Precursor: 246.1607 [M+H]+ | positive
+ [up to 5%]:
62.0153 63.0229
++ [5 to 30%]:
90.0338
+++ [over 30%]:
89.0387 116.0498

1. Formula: C14H19N3O
2. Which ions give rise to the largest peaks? 116.0498 C8H6N+, 89.0387 C7H5+
3. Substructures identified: amide, tertiary amine, nitrile, benzene ring
4. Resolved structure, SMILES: CCCCN(CC(N)=O)Cc1ccc(C#N)cc1
5. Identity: 2-{butyl[(4-cyanophenyl)methyl]amino}acetamide
6. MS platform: Bruker timsTOF Pro 2
7. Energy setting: 60 eV
8. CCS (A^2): 162.5
